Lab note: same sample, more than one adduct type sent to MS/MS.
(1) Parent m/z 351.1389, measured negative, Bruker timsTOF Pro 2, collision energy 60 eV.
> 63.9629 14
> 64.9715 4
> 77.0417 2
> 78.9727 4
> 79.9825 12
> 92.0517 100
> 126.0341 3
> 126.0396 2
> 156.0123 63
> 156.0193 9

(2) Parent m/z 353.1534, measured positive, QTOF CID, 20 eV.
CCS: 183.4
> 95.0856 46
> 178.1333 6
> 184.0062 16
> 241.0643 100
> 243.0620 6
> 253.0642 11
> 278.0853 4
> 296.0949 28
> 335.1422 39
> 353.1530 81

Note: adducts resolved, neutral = 352.1462 from 351.1389 as [M-H]-, 352.1461 from 353.1534 as [M+H]+.
Formula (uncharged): C17H24N2O4S. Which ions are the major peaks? from the [M+H]+ precursor, 335.1422 C17H23N2O3S+; 296.0949 C14H18NO4S+; 241.0643 C10H13N2O3S+; 184.0062 C7H6NO3S+; 95.0856 C7H11+. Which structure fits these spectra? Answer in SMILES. c1(C(=O)NCC=C)cccc(S(=O)(=O)NC2CCC(CO)CC2)c1.
